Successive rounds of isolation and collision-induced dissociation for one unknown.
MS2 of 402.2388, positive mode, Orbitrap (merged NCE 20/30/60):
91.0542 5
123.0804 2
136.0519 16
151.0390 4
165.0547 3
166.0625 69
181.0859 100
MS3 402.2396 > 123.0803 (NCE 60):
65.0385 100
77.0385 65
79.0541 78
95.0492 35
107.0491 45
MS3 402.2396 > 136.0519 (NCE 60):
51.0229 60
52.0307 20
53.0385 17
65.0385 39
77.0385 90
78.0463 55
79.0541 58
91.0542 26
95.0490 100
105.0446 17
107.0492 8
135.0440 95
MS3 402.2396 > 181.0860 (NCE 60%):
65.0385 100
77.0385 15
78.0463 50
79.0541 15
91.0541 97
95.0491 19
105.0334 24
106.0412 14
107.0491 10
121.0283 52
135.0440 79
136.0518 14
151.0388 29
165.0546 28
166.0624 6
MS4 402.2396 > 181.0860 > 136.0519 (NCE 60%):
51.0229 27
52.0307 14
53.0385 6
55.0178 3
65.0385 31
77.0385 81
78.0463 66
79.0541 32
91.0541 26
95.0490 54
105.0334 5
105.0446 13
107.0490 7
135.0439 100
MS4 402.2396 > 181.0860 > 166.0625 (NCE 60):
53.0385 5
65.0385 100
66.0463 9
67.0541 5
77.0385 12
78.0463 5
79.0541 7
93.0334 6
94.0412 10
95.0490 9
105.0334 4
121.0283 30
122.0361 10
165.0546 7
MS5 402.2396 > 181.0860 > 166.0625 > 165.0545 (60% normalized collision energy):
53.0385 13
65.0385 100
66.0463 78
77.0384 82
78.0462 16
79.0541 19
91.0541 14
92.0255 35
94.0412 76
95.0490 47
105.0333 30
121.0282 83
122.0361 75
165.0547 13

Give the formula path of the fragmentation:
C22H32N3O4+ -(C14H21N3O3)-> C8H11O+
C22H32N3O4+ -(C14H24N3O2)-> C8H8O2+
C22H32N3O4+ -(C12H19N3O)-> C10H13O3+ -(C2H5O)-> C8H8O2+
C22H32N3O4+ -(C12H19N3O)-> C10H13O3+ -(CH3)-> C9H10O3+ -(H)-> C9H9O3+
adduct	[M+H]+
formula	C22H31N3O4
smiles	COc1ccc(CN2CCN(C(=O)Cn3c(C)ccc3C)CC2)c(OC)c1OC
